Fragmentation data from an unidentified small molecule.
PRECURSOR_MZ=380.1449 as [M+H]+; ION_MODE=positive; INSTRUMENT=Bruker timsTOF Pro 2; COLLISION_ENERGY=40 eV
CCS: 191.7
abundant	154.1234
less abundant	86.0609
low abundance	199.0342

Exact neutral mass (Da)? 379.1366. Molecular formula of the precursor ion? C18H23FN3O3S+. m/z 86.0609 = C4H8NO+. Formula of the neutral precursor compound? C18H22FN3O3S. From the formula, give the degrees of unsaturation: 9. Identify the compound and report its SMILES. COc1cc(F)cc2sc(NC(=O)C3COCCN3C3CCCC3)nc12.
